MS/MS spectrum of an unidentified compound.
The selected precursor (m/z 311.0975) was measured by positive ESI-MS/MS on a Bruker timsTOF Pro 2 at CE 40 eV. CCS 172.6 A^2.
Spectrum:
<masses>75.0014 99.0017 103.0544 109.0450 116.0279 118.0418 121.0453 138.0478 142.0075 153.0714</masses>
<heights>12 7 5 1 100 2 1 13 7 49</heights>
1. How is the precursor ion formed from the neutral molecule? [M+H]+
2. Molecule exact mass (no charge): 310.0900
3. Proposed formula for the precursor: C13H16FN4O2S+
4. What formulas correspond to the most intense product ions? 153.0714 C9H10FO+, 142.0075 C4H4N3OS+, 116.0279 C3H6N3S+, 103.0544 C8H7+
5. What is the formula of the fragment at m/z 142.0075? C4H4N3OS+
6. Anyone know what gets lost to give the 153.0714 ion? C4H6N4OS
7. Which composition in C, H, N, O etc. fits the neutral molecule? C13H15FN4O2S
8. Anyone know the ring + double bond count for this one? 8
9. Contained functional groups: methoxy, urea, benzene ring, aryl fluoride
10. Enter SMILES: COc1ccc(C(C)NC(=O)Nc2nnc(C)s2)cc1F
